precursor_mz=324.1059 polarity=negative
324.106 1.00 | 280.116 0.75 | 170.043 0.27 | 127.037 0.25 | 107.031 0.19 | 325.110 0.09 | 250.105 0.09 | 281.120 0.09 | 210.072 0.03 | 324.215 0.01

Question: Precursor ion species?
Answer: [M-H]-
Question: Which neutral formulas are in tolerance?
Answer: C11H15N7O5 (-0.9 ppm), C16H17F2NO4 (+1.9 ppm), C14H19F4NOS (+2.5 ppm), C11H17F6NO3 (+5.9 ppm), C22H15NO2 (+8.9 ppm); 50 CHNOPSFCl formulas within 10 ppm
Question: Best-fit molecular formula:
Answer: C16H17F2NO4
Question: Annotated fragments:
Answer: 280.116 C15H16F2NO2-, 170.043 C8H6F2NO-, 127.037 C7H5F2-
Question: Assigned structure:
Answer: O=C(c1ccc(C(F)F)cc1)N1CC2COCCC2(C(=O)O)C1
Question: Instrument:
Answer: Bruker timsTOF Pro 2
Question: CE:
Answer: 20/40/60 eV combined
Question: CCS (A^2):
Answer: 178.8
